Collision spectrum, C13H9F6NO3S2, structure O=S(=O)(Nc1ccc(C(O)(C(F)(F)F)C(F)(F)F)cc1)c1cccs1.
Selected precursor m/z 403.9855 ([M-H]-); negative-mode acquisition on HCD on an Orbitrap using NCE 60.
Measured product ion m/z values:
333.981	100
283.984	21
270.020	12
238.000	14
236.992	12
220.023	11
187.025	19
96.999	9
